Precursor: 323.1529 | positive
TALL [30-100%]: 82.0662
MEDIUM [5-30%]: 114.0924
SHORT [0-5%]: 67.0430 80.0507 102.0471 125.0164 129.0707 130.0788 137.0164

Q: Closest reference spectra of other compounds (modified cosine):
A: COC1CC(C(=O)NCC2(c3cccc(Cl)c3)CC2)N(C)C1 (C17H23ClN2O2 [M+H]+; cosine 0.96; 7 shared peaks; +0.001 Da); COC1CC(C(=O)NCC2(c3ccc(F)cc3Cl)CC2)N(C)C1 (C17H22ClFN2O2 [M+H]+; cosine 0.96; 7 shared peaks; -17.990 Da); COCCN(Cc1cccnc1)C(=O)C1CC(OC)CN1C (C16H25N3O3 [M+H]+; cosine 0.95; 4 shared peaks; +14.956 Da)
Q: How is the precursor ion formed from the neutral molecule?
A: [M+H]+
Q: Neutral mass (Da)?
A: 322.1448
Q: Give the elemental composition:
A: C17H23ClN2O2
Q: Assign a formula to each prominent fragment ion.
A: 137.0164 C8H6Cl+, 114.0924 C6H12NO+, 82.0662 C5H8N+, 80.0507 C5H6N+
Q: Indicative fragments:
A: 125.0164 = chlorobenzyl
Q: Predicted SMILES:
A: COC1CC(C(=O)NCC2(c3ccc(Cl)cc3)CC2)N(C)C1
Q: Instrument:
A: Bruker timsTOF Pro 2
Q: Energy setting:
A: 60 eV
Q: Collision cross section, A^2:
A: 175.4
